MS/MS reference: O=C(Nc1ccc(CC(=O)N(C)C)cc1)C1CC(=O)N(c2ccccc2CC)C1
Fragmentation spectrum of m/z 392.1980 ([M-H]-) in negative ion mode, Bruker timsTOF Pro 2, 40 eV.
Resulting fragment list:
m/e = 118.030 159.070 177.103 202.088 231.114 259.109 260.122
Relative = 4 4 7 11 100 81 3
label = [C7H4NO-] [C10H9NO-] [C10H13N2O-] [C12H12NO2-] [C13H15N2O2-] [C14H15N2O3-] -
CCS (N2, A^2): 220.4
